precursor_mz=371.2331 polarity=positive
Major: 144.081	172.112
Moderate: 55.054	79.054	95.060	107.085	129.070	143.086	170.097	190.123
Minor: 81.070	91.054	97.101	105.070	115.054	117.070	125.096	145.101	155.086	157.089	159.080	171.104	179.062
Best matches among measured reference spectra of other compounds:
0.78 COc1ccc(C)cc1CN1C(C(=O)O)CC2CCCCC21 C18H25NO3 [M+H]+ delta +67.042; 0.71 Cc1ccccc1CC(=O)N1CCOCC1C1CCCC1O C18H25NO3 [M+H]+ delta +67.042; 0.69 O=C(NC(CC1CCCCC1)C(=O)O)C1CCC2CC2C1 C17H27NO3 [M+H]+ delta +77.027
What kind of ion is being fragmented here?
[M+H]+
Exact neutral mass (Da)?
370.2256
Possible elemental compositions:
C14H32ClFN6O2 (-0.3 ppm), C22H30N2O3 (+0.5 ppm), C12H31FN8O2S (-4.5 ppm); 21 CHNOPSFCl formulas within 5 ppm
What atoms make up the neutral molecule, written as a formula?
C22H30N2O3
Annotated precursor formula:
C22H31N2O3+
Write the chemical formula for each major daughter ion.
172.112 C12H14N+, 144.081 C10H10N+, 79.054 C6H7+
Which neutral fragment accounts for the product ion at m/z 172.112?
C10H17NO3
Connectivity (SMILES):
O=C(CNC(=O)CCC1CCCC1)N1CCCC2(C1)OCc1ccccc12
Which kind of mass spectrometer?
Orbitrap ID-X
Energy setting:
NCE 60
